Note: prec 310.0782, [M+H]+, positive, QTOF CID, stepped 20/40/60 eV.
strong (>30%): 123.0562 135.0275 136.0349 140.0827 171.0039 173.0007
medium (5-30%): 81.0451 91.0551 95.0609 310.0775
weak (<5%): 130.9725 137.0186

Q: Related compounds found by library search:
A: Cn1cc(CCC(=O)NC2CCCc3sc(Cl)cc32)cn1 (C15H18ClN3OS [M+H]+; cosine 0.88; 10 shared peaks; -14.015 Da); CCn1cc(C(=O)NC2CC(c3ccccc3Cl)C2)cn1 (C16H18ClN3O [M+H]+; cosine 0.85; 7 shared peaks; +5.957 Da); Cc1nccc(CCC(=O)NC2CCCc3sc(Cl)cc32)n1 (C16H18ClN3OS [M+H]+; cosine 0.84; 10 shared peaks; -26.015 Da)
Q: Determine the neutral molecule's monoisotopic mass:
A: 309.0703
Q: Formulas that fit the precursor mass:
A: C14H16ClN3OS (+2.1 ppm), C12H9F6N3 (+2.8 ppm), C12H7N9O2 (-4.4 ppm), C13H13FN3O3P (+9.9 ppm); 62 CHNOPSFCl formulas within 10 ppm
Q: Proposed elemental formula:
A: C14H16ClN3OS
Q: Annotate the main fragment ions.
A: 171.0039 C8H8ClS+; 140.0827 C6H10N3O+; 136.0349 C8H8S+; 135.0275 C8H7S+; 130.9725 C5H4ClS+; 95.0609 C5H7N2+; 81.0451 C4H5N2+
Q: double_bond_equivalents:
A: 8
Q: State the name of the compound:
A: N-(2-chloro-4,5,6,7-tetrahydro-1-benzothiophen-4-yl)-3-(1H-imidazol-4-yl)propanamide
Q: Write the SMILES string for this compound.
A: O=C(CCc1c[nH]cn1)NC1CCCc2sc(Cl)cc21
